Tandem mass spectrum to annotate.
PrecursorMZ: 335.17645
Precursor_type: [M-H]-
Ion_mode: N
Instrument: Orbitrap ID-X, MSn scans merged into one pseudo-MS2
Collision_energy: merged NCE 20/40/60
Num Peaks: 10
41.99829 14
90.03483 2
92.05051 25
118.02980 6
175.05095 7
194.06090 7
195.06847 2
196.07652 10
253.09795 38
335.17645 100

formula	C21H24N2O2
groups	amide, benzene ring
smiles	CN(C(=O)c1cccc(NC(=O)c2ccccc2)c1)C1CCCCC1
